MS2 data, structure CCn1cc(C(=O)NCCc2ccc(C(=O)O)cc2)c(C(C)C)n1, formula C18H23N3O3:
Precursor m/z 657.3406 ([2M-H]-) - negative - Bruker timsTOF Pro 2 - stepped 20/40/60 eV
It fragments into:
328.167, Intensität 100 "C18H22N3O3-"
256.145, Intensität 23 "C15H18N3O-"
180.113, Intensität 4 "C9H14N3O-"
137.110, Intensität 3 "C8H13N2-"
91.056, Intensität 2 "C7H7-"
